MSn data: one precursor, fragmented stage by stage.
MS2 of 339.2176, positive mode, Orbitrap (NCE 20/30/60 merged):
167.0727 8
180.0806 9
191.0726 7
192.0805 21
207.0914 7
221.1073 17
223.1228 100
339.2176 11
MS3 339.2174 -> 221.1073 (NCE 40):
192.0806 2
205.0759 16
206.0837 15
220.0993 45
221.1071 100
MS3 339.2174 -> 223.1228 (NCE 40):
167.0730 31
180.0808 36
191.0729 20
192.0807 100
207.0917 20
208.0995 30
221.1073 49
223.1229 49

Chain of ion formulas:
C20H27N4O+ -(C5H14N2O)-> C15H13N2+
C20H27N4O+ -(C5H12N2O)-> C15H15N2+
What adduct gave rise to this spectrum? [M+H]+. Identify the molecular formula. C20H26N4O. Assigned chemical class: Organoheterocyclic compounds > Quinolines and derivatives > Indoloquinolines. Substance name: Lisuride. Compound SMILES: N(CC)(CC)C(=O)NC1C=C2c3cccc4[nH]cc(c34)CC2N(C)C1.
